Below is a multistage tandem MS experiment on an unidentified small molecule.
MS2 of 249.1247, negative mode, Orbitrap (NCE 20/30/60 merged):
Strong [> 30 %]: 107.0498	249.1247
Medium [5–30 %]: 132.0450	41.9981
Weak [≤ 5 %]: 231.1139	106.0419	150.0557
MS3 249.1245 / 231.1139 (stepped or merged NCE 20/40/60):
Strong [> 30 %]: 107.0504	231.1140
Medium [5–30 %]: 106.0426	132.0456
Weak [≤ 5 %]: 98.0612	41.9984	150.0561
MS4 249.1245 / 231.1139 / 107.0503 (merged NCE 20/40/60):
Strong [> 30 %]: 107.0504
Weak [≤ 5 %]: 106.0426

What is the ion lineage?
C13H17N2O3-, minus H2O gives C13H15N2O2-, minus C6H8N2O gives C7H7O-
1. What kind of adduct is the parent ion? [M-H]-
2. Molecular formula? C13H18N2O3
3. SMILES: Cc1cc(C(=O)NCCCCC(N)=O)ccc1O
